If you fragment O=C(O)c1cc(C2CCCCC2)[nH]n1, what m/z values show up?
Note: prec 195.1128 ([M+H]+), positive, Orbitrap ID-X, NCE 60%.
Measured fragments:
53.0384/0.057
55.0541/0.312
59.0489/0.068
67.0288/0.151
67.0540/0.192
79.0540/0.148
80.0492/0.092
81.0444/0.335
81.0696/0.095
91.0540/0.119
94.0650/0.098
95.0490/0.081
99.0550/0.132
109.0757/0.135
177.1024/0.413
195.1129/1.000
